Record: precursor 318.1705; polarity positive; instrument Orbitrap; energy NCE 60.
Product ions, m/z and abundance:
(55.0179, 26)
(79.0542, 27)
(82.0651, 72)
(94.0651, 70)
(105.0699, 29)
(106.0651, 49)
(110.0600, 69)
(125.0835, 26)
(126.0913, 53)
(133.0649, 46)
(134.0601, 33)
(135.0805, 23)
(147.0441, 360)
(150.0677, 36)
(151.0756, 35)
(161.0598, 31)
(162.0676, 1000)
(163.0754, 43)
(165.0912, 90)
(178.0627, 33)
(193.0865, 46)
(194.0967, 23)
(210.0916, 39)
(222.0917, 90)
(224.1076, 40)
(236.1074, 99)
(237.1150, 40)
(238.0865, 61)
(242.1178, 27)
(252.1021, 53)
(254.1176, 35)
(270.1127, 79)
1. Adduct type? [M+H]+
2. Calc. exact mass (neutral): 317.1627
3. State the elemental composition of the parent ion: C18H24NO4+
4. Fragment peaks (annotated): 236.1074 C16H14NO+, 162.0676 C10H10O2+, 147.0441 C9H7O2+
5. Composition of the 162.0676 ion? C10H10O2+
6. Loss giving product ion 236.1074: C2H10O3
7. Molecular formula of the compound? C18H23NO4
8. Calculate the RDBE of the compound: 8
9. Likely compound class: Organoheterocyclic compounds > Quinolines and derivatives > Benzoquinolines
10. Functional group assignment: alcohol; methoxy; tertiary amine; benzene ring
11. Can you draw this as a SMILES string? COc1cc2c(cc1OC)C1C(O)C(OC)C=C3CCN(C2)C31
12. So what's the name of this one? Galanthine
